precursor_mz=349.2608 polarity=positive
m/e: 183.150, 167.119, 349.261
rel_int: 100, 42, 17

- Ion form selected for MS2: [M+H]+
- Mass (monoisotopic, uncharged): 348.2525
- Which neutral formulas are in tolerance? C17H37N2O3P (-1.9 ppm), C19H32N4O2 (+2.9 ppm), C14H33ClN8 (+5.3 ppm), C16H36N4O2S (-6.8 ppm); 13 CHNOPSFCl formulas within 10 ppm
- What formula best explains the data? C19H32N4O2
- PRECURSOR_FORMULA: C19H33N4O2+
- Identify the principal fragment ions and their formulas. 183.150 C10H19N2O+, 167.119 C9H15N2O+
- Connectivity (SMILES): O=C(NCC1CC1)C1CCCN(C(=O)NCC2CCN(C3CC3)C2)C1
- MS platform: Bruker timsTOF Pro 2
- Which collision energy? 20 eV
- Collision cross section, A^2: 184.0
